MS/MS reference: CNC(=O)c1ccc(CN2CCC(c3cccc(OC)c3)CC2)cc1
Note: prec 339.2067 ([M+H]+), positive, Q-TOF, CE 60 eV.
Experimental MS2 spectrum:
<pre>
77.0394 0.04 C6H5+
89.0395 0.03 C7H5+
90.0472 0.07 C7H6+
91.0548 0.07 C7H7+
105.0580 0.03 C7H7N+
107.0499 0.06 C7H7O+
118.0423 0.05 C8H6O+
119.0736 0.05 C8H9N+
120.0814 1.00 C8H10N+
</pre>
